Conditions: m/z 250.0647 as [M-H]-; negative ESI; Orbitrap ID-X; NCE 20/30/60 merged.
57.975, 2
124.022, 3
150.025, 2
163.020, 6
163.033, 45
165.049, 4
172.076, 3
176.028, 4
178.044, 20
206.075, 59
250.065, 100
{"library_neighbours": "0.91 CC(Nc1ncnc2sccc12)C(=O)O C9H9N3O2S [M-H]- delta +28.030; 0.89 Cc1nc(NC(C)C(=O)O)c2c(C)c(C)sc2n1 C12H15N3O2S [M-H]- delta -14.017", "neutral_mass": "251.0728", "formula": "C11H13N3O2S", "fragments": "206.075 C10H12N3S-; 178.044 C8H8N3S-; 165.049 C8H9N2S-; 163.033 C8H7N2S-; 163.020 C7H5N3S-", "smiles": "Cc1sc2ncnc(NC(C)C(=O)O)c2c1C"}
